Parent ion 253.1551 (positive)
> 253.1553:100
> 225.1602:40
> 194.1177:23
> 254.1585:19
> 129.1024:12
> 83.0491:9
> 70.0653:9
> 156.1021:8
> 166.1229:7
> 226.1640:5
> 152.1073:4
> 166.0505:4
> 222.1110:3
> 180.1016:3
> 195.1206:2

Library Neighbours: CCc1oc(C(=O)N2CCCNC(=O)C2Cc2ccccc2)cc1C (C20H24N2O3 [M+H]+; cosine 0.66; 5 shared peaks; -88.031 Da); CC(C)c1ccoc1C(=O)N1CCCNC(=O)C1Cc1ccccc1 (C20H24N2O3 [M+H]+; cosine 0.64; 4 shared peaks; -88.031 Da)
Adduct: [M+H-H2O]+
Candidate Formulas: C13H22N2O4 (+1.6 ppm), C16H21F3 (-4.2 ppm), C8H23ClN6O2 (+4.8 ppm), C13H25ClF2O (+8.1 ppm); 12 CHNOPSFCl formulas within 10 ppm
Formula: C13H22N2O4
Neutral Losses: CO (carbon monoxide) to 225.1602
Groups: carboxylic acid; amide; pyrrolidine
Smiles: CNC(=O)C1CCCN1C(=O)CC(C)(C)CC(=O)O
Instrument: Bruker timsTOF Pro 2
Collision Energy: 20 eV
Ccs: 155.3
